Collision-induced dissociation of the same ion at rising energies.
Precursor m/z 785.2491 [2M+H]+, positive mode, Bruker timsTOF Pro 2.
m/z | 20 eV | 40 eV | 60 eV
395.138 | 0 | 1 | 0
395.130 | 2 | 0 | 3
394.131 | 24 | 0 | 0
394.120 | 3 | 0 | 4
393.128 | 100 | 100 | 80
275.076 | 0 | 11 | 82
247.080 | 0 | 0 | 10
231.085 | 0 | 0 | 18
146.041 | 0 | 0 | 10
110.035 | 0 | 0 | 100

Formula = C17H15F3N6O2
Name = 5-[1-(1-methyl-1H-1,2,4-triazole-3-carbonyl)-3-(trifluoromethyl)pyrrolidin-3-yl]-3-phenyl-1,2,4-oxadiazole
Smiles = C(=O)(c1ncn(C)n1)N1CCC(c2nc(-c3ccccc3)no2)(C(F)(F)F)C1
